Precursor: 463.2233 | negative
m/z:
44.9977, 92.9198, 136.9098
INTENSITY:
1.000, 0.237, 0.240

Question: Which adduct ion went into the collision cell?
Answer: [M+HCOO]-
Question: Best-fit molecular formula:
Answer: C26H30N2O3
Question: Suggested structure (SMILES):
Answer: CC(C)Oc1ccc(C(=O)NCC(c2cccc3ccccc23)N2CCOCC2)cc1
Question: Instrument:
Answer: Orbitrap ID-X
Question: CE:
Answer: 60% (normalized)
